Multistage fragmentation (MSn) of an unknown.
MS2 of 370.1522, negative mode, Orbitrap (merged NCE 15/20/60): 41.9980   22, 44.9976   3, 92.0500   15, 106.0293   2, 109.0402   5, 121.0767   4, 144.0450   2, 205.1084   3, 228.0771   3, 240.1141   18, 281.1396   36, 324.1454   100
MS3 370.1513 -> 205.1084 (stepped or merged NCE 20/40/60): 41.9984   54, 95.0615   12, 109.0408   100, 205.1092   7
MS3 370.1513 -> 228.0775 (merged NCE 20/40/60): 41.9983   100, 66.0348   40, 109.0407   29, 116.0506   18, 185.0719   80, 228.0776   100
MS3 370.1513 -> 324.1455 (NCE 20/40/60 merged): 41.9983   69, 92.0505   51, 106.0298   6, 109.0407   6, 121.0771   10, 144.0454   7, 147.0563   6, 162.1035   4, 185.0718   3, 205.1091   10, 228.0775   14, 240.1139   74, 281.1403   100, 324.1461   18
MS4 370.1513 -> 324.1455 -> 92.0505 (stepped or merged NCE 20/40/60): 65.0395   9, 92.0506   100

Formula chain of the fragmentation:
C18H20N5O4- -(C8H7NO3)-> C10H13N4O-
C18H20N5O4- -(C6H10N2O2)-> C12H10N3O2-
C18H20N5O4- -(CH2O2)-> C17H18N5O2- -(C11H12N4O2)-> C6H6N-
- Determine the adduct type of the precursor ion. [M+HCOO]-
- Write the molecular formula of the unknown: C17H19N5O2
- Molecular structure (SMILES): c1ccccc1NC(=O)C1=C(C)NC(=O)NC1c1cn(C)nc1C
- Which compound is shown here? 4-(1,3-dimethyl-1H-pyrazol-4-yl)-6-methyl-2-oxo-N-phenyl-1,2,3,4-tetrahydro-5-pyrimidinecarboxamide
